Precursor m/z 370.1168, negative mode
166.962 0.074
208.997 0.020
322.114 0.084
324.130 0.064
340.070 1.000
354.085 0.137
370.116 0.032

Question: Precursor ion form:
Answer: [M-H]-
Question: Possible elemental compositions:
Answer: C18H21N5S2 (+0.6 ppm), C17H17N5O5 (+3.0 ppm), C15H25ClF2NO3P (+3.3 ppm), C14H19ClFN7O2 (-8.6 ppm); 93 CHNOPSFCl formulas within 10 ppm
Question: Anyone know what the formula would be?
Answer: C18H21N5S2
Question: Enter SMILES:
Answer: CSc1nc2ncnc(NC(C)c3cccc(N4CCCC4)c3)c2s1
Question: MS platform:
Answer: Bruker timsTOF Pro 2
Question: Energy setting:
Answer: 40 eV
Question: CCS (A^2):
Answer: 197.9
